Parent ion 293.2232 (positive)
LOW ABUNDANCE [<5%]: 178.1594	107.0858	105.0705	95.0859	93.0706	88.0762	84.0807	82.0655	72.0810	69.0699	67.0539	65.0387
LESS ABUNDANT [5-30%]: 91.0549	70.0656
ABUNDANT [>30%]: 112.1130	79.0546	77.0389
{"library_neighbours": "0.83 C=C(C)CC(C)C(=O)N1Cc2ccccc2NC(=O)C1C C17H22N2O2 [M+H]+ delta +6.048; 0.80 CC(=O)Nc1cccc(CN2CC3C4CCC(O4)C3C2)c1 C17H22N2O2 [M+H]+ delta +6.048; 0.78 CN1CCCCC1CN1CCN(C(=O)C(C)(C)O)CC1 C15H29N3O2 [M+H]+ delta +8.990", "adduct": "[M+H]+", "neutral_mass": "292.2151", "formula": "C17H28N2O2", "fragments": "112.1130 C7H14N+, 79.0546 C6H7+, 77.0389 C6H5+", "smiles": "C1CN(C(=O)C(NCC2CC3C=CC2C3)C(C)C)CCO1", "name": "2-[({bicyclo[2.2.1]hept-5-en-2-yl}methyl)amino]-3-methyl-1-(morpholin-4-yl)butan-1-one", "instrument": "Bruker timsTOF Pro 2", "collision_energy": "60 eV", "ccs": "175.6"}
